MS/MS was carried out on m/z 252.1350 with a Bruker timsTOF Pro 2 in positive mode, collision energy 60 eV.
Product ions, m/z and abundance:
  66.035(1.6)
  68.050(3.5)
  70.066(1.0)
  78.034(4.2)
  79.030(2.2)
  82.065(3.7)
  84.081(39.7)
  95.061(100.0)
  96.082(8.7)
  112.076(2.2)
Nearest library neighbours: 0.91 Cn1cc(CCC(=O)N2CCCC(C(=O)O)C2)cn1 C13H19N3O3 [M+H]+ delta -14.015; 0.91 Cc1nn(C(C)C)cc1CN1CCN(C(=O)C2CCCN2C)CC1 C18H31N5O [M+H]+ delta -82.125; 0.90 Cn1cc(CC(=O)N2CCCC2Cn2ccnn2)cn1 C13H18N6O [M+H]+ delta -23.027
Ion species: [M+H]+
Which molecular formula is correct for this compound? C12H17N3O3
Any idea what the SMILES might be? Cc1ccnn1CC(=O)N1CCCC1(C)C(=O)O
